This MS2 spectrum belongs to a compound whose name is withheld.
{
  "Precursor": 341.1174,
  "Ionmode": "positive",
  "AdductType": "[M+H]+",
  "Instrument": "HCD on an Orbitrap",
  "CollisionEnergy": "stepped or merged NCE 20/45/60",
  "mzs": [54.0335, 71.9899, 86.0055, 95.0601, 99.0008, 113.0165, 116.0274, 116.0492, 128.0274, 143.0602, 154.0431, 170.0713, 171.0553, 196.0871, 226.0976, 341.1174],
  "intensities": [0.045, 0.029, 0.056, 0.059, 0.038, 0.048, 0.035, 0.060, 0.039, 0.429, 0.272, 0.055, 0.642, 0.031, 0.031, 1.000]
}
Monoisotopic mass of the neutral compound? 340.1106
Precursor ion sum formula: C16H17N6OS+
Fragment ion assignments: 171.0553 C10H7N2O+, 170.0713 C10H8N3+, 154.0431 C6H8N3S+, 143.0602 C9H7N2+, 116.0492 C8H6N+
Composition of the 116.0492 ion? C8H6N+
What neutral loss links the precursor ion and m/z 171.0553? C6H10N4S
Proposed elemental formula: C16H16N6OS
Note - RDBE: 12
Substructures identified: amide; aniline nitrogen; benzene ring; pyrazole
Proposed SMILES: Cc1nnc(N2CC(NC(=O)c3cccc(-n4cccn4)c3)C2)s1
